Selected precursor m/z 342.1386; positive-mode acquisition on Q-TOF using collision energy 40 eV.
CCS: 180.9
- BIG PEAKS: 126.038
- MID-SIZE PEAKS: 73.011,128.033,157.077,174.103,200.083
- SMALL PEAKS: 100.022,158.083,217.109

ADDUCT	[M+H]+
FORMULA	C17H19N5OS
SMILES	Cc1cnc(C(C)NC(=O)NCc2cccc(-n3ccnc3)c2)s1
